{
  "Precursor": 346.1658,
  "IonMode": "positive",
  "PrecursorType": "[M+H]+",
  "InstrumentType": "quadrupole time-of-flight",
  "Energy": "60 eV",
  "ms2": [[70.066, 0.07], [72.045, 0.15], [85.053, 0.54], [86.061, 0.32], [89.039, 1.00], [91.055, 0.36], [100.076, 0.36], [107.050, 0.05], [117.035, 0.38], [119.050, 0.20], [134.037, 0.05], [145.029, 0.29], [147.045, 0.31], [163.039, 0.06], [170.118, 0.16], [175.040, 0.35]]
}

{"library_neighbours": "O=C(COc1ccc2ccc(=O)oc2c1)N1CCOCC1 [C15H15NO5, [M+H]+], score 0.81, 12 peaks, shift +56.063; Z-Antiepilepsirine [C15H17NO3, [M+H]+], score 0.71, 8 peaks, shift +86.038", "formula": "C19H23NO5", "fragments": "175.040 C10H7O3+; 147.045 C9H7O2+; 145.029 C9H5O2+; 119.050 C8H7O+; 117.035 C8H5O+; 100.076 C5H10NO+; 86.061 C4H8NO+; 85.053 C4H7NO+", "smiles": "C(C(C)C)C1COCCN1C(=O)COc1ccc2ccc(=O)oc2c1"}
